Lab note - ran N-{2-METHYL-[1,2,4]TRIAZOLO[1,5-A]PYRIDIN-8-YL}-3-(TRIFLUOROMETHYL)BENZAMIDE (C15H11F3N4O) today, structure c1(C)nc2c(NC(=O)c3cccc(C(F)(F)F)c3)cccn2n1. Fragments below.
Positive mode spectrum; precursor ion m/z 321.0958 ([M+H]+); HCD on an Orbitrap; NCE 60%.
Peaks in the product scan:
303.0852   1000
173.0206   893
262.0584   778
145.0257   555
82.0285   194
105.0444   169
173.0318   167
263.0678   166
81.0445   115
132.0553   114
234.0899   108
159.0662   94
163.0363   85
64.0179   69
256.0675   66
92.0366   65
